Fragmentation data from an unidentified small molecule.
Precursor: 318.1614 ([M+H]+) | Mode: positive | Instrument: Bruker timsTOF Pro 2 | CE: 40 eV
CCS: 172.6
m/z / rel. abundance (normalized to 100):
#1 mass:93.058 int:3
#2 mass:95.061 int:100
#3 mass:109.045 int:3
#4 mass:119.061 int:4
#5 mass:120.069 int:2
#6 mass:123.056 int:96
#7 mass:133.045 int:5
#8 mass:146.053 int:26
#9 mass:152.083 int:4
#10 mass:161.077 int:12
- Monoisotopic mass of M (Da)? 317.1540
- Elemental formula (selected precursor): C17H21FN3O2+
- Annotate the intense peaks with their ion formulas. 161.077 C11H10F+, 146.053 C10H7F+, 133.045 C9H6F+, 109.045 C7H6F+, 93.058 C6H7N+
- formula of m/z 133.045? C9H6F+
- Assign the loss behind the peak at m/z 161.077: C6H11N3O2
- Can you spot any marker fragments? 109.045 = fluorobenzyl
- Chemical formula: C17H20FN3O2
- Ring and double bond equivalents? 9
- Groups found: amide, benzene ring, pyrazole, aryl fluoride
- Tentative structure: c1(C2OCCC2CNC(=O)Cc2cc(C)[nH]n2)ccc(F)cc1
